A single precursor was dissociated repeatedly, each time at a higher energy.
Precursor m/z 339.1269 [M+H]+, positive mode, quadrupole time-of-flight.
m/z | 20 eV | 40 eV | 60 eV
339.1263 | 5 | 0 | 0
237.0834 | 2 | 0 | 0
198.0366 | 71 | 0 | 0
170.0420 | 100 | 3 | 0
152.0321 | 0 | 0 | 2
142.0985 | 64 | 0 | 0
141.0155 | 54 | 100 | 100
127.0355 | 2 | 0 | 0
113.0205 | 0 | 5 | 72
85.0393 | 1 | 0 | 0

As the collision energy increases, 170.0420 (C8H6F2NO+) gives way to 141.0155 (C7H3F2O+) as the dominant ion.
{"formula": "C15H16F2N4O3", "smiles": "Cc1noc(C(C)N(C)C(=O)CNC(=O)c2cc(F)cc(F)c2)n1"}
